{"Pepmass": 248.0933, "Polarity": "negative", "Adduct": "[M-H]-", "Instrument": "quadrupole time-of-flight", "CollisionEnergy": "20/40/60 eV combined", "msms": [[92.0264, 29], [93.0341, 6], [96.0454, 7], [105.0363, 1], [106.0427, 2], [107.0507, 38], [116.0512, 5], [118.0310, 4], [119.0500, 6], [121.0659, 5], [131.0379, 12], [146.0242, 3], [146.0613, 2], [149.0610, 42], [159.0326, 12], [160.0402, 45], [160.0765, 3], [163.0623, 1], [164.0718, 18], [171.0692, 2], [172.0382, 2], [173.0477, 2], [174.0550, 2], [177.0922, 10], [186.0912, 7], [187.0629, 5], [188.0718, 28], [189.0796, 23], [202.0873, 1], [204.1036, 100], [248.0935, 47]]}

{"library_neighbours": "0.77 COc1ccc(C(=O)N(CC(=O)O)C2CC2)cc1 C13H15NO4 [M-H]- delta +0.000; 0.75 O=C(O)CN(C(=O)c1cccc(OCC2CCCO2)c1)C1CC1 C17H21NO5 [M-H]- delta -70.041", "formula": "C13H15NO4", "fragments": "204.1036 C12H14NO2-; 160.0402 C9H6NO2-; 149.0610 C9H9O2-", "groups": "carboxylic acid; amide; methoxy; benzene ring", "name": "2-[N-cyclopropyl-1-(3-methoxyphenyl)formamido]acetic acid", "smiles": "COc1cccc(C(=O)N(CC(=O)O)C2CC2)c1"}
